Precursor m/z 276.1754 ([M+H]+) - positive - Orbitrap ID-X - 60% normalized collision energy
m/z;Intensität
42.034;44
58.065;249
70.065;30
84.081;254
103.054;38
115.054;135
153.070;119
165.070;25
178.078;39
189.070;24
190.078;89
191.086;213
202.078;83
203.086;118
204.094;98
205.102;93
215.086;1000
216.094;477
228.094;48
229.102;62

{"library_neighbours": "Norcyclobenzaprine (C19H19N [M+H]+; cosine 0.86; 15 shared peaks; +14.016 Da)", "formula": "C20H21N", "precursor_ion": "C20H22N+", "fragments": "216.094 C17H12+, 215.086 C17H11+, 191.086 C15H11+, 84.081 C5H10N+, 58.065 C3H8N+", "smiles": "C1=Cc2ccccc2C(=CCCN(C)C)c2ccccc21", "name": "cyclobenzaprine"}
